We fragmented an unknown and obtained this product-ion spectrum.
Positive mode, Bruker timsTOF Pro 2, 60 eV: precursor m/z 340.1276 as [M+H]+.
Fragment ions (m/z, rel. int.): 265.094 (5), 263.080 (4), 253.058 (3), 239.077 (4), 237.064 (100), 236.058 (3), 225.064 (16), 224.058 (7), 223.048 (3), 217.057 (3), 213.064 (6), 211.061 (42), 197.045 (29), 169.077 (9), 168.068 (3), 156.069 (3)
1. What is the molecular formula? C16H16F3N3O2
2. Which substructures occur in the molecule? amide; methoxy; aniline nitrogen; benzene ring; pyridine; pyrrolidine; trifluoromethyl
3. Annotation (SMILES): COC1CC(C(N)=O)N(c2ccnc3cc(C(F)(F)F)ccc23)C1
4. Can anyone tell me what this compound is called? (2S,4S)-4-methoxy-1-[7-(trifluoromethyl)quinolin-4-yl]pyrrolidine-2-carboxamide
